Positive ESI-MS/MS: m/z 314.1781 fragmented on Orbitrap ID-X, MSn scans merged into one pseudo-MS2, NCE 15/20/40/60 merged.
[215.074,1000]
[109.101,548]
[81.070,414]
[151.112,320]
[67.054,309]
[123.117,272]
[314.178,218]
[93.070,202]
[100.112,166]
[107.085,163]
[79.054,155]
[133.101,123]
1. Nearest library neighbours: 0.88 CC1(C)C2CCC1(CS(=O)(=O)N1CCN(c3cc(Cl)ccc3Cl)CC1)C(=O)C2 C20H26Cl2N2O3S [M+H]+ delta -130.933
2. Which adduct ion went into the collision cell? [M+H]+
3. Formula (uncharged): C16H27NO3S
4. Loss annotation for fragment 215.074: C6H13N
5. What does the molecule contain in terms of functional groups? ketone, sulfonamide
6. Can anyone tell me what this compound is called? N-cyclohexyl(7,7-dimethyl-2-oxobicyclo[2.2.1]hept-1-yl)methanesulfonamide
7. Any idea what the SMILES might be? C1C(=O)C2(CS(=O)(=O)NC3CCCCC3)CCC1C2(C)C
